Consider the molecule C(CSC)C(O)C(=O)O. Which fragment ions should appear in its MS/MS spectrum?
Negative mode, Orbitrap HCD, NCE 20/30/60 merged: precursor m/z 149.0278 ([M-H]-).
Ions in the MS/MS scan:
46.996 (100) [CH3S-]
149.027 (47) [C5H9O3S-]
101.024 (9) [C4H5O3-]
43.018 (4) [C2H3O-]
57.034 (3) [C3H5O-]
